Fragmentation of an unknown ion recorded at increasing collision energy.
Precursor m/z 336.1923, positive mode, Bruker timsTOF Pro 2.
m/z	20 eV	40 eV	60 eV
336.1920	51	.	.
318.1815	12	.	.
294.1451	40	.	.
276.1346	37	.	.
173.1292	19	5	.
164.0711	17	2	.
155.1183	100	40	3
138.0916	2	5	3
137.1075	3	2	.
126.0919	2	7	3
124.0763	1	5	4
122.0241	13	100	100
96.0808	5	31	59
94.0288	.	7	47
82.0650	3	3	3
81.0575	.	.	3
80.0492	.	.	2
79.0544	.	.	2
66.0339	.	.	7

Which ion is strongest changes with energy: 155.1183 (C8H15N2O+) at the low end, 122.0241 (C6H4NO2+) at the high end.
Adduct: [M+H]+
Formula: C17H25N3O4
Smiles: CNC(=O)CC1(O)CCCN(C(=O)c2ccc(OC(C)C)nc2)C1
